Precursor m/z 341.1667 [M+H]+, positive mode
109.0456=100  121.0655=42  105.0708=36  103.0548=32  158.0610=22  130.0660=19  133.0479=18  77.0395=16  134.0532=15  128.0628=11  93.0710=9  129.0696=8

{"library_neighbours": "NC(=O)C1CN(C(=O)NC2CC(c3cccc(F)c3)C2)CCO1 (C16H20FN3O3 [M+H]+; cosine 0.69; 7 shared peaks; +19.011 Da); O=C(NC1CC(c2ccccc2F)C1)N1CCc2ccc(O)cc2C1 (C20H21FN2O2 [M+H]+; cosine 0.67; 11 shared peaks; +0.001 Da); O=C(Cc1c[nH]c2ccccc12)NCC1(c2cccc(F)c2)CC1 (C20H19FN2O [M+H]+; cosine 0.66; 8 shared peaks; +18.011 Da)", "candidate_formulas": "C20H21FN2O2 (+2.1 ppm), C10H19F3N8O2 (+3.3 ppm), C17H25ClF4 (+3.9 ppm), C23H20N2O (+5.5 ppm), C13H26F2N4S2 (+8.0 ppm); 47 CHNOPSFCl formulas within 10 ppm", "formula": "C20H21FN2O2", "diagnostic_ions": "109.0456 = fluorobenzyl", "rdbe": "11", "smiles": "O=C(NC1CC(c2cccc(F)c2)C1)N1CCc2ccc(O)cc2C1", "instrument": "Bruker timsTOF Pro 2", "collision_energy": "60 eV", "ccs": "192.4"}
